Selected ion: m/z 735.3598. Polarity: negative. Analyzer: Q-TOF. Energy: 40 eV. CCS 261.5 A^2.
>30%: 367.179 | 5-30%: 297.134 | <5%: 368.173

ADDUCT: [2M-H]-
FORMULA: C20H24N4O3
